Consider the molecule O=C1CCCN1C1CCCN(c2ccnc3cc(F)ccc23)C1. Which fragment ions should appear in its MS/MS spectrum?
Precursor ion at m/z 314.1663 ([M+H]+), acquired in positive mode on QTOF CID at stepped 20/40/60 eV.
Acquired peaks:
Peak m/z  RA
===================
86.0602   0.032
147.0488  0.072
152.1076  0.045
155.0612  0.034
161.0642  0.030
163.0674  0.042
174.0636  0.075
175.0674  0.196
187.0678  0.057
201.0830  0.178
229.1143  0.270
314.1669  1.000
CCS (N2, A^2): 171.3
